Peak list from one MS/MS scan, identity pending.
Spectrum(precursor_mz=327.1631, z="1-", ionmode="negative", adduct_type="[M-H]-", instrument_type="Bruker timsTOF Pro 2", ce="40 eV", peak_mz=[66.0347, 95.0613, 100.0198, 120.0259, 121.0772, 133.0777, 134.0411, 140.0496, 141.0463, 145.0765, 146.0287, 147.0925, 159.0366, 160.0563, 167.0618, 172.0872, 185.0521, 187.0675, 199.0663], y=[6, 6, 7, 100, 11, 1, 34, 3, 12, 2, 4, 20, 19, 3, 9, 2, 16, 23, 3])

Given [M-H]-, one obtains M = 327.1631 + 1.0073 = 328.1704 Da.
Considering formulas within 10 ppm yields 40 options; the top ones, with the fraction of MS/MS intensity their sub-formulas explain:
C18H21FN4O +1.3 ppm, 97%
C15H22F2N4O2 -2.2 ppm, 68%
C16H26FN2O2P -3.7 ppm, 68%
C11H18F2N10 +6.0 ppm, 89%
C15H25FN4OS -8.9 ppm, 69%
Assigned: C18H21FN4O; ppm error +1.3; rings + double bonds 10.
Fragments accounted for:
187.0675 C11H8FN2-, loss of C7H12N2O
185.0521 C11H6FN2-, loss of C7H14N2O
159.0366 C9H4FN2-, loss of C9H16N2O
147.0925 C9H11N2-, loss of C9H9FN2O
141.0463 C9H5N2-, loss of C9H15FN2O
134.0411 C8H5FN-, loss of C10H15N3O
120.0259 C7H3FN-, loss of C11H17N3O
Fragment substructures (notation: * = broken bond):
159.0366 *CN(*)Cc1ccc(C#N)c(F)c1
134.0411 *Cc1ccc(C#N)c(F)c1
120.0259 *c1ccc(C#N)c(F)c1
Compound: 4-{[(2S,4R)-2-(4,5-dimethyl-1H-imidazol-2-yl)-4-methoxypyrrolidin-1-yl]methyl}-2-fluorobenzonitrile. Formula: C18H21FN4O. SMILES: COC1CC(c2nc(C)c(C)[nH]2)N(Cc2ccc(C#N)c(F)c2)C1.
